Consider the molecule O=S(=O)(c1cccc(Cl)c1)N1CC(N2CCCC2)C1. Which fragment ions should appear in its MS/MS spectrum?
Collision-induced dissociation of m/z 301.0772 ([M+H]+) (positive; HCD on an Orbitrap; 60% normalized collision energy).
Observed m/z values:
55.0539 66 C4H7+
56.0492 118 C3H6N+
69.0569 95 C4H7N+
70.0648 61 C4H8N+
84.0804 603 C5H10N+
96.0804 85 C6H10N+
97.0882 141 C6H11N+
98.0960 346 C6H12N+
110.0961 731 C7H12N+
129.0098 843
139.0054 999
174.9614 208 C6H4ClO2S+
